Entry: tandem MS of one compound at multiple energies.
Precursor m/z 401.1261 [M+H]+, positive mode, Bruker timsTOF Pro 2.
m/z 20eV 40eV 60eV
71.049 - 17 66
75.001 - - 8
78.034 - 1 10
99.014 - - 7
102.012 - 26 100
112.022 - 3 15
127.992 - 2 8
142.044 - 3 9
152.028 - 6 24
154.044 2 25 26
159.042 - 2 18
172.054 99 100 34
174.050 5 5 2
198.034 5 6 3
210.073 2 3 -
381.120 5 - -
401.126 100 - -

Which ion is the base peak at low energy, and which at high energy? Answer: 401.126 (C17H20F3N4O2S+) and 102.012 (C2H4N3S+), respectively.
Neutral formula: C17H19F3N4O2S. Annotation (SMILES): CC(CNC(=O)Nc1nnc(C2CCCO2)s1)c1ccc(C(F)(F)F)cc1.
